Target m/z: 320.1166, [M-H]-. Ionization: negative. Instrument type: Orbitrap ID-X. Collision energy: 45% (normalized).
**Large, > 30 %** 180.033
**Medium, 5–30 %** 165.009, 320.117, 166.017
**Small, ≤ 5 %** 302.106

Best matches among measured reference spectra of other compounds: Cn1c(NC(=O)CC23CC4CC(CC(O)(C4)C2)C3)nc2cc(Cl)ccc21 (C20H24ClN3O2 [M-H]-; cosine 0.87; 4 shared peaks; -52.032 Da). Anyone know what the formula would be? C16H20ClN3O2. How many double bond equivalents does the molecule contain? 8. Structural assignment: Cn1c(NC(=O)CCC2CCOCC2)nc2c(Cl)cccc21. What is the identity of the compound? N-(4-chloro-1-methyl-1H-1,3-benzodiazol-2-yl)-3-(oxan-4-yl)propanamide.
